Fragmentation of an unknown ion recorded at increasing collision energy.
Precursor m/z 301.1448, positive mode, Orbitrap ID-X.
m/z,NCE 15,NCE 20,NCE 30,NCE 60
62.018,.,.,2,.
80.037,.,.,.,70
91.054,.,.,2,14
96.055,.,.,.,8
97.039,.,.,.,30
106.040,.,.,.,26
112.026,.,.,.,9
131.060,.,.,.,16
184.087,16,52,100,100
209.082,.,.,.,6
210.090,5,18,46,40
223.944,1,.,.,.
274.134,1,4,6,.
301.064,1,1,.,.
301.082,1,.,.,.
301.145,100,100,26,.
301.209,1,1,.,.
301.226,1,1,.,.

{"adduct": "[M+H]+", "formula": "C19H16N4", "smiles": "c1ccc(CNc2c(-c3ccccc3)nc3ncccn23)cc1"}
